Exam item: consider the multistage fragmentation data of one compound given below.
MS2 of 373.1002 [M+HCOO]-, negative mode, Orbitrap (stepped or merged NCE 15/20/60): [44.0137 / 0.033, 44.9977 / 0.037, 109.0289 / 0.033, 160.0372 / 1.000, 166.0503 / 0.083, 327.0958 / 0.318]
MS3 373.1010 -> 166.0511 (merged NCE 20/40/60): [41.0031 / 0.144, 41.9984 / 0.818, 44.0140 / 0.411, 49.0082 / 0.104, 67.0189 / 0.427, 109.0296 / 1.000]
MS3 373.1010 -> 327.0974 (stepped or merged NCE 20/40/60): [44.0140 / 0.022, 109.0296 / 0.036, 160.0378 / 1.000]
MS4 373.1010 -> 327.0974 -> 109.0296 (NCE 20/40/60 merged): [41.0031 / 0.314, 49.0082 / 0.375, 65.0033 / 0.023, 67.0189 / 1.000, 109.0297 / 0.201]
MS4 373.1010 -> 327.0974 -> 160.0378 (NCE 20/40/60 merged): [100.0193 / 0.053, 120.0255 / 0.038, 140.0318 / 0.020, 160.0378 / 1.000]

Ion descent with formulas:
C16H16F3N2O5- -(C8H8F3NO2)-> C8H8NO3-
C16H16F3N2O5- -(CH2O2)-> C15H14F3N2O3- -(C9H9F3N2O)-> C6H5O2-
C16H16F3N2O5- -(CH2O2)-> C15H14F3N2O3- -(C8H9NO3)-> C7H5F3N-
Which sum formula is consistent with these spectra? C15H15F3N2O3. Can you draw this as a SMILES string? C(F)(F)(F)c1ccc(NC(=O)NCCC(O)c2ccco2)cc1.
